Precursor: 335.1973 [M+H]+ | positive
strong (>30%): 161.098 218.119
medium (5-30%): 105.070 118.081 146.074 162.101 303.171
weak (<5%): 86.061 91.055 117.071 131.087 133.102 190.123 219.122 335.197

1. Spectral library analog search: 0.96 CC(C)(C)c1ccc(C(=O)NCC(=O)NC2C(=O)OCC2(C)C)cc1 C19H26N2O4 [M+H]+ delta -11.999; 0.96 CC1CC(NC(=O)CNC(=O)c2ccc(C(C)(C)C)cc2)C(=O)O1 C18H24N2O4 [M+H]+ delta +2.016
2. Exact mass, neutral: 334.1893
3. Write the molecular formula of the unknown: C18H26N2O4
4. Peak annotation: 303.171 C17H23N2O3+; 218.119 C13H16NO2+; 161.098 C11H13O+; 146.074 C10H10O+; 133.102 C10H13+; 86.061 C4H8NO+
5. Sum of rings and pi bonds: 7
6. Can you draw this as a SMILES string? COC1CN(C(=O)CNC(=O)c2ccc(C(C)(C)C)cc2)CCO1
7. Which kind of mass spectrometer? Bruker timsTOF Pro 2
8. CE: 20/40/60 eV combined
9. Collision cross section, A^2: 269.4
